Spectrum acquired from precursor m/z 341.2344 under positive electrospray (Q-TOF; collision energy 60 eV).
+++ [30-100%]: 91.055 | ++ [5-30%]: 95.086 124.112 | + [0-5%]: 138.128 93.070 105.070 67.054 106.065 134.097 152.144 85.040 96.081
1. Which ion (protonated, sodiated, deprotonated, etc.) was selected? [M+H]+
2. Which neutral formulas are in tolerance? C20H28N4O (+2.4 ppm), C12H32N6O3S (+4.3 ppm), C17H34F2O2S (+7.0 ppm); 20 CHNOPSFCl formulas within 10 ppm
3. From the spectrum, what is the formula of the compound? C20H28N4O
4. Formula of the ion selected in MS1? C20H29N4O+
5. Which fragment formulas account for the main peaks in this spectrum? 138.128 C9H16N+, 124.112 C8H14N+, 95.086 C7H11+, 93.070 C7H9+, 91.055 C7H7+
6. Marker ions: 91.055 = benzyl/tropylium
7. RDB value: 9
8. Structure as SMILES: C1CCCCC12CN(Cc1nnc(C)o1)CCN2Cc1ccccc1
9. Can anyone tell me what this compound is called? 1-benzyl-4-[(5-methyl-1,3,4-oxadiazol-2-yl)methyl]-1,4-diazaspiro[5.5]undecane
